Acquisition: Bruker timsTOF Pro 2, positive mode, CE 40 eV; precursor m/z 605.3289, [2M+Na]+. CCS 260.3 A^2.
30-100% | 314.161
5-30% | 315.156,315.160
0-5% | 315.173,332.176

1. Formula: C14H21N5O2
